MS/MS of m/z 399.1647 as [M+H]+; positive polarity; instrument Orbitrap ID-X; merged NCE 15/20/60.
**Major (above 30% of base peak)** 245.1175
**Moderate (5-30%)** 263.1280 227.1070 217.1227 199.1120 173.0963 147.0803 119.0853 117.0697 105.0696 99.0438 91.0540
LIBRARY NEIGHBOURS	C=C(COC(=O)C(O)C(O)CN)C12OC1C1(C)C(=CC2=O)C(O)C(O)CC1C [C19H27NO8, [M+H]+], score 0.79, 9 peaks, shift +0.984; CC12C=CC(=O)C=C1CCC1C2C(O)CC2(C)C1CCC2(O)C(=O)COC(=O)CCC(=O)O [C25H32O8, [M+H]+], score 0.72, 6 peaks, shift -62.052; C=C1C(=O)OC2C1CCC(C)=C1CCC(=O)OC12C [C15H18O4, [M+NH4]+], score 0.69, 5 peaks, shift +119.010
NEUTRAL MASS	398.1577
CANDIDATE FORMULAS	C19H26O9 (-0.7 ppm), C14H26F4O8 (+2.6 ppm), C18H29F3O2S2 (+3.3 ppm), C16H27FO10 (-3.5 ppm), C18H30ClF2O3P (-3.7 ppm); 65 CHNOPSFCl formulas within 5 ppm
FORMULA	C19H26O9
FRAGMENTS	245.1175 C15H17O3+, 147.0803 C10H11O+, 119.0853 C9H11+
SMILES	C=C(COC(=O)C(O)C(O)CO)C12OC1C1(C)C(=CC2=O)C(O)C(O)CC1C
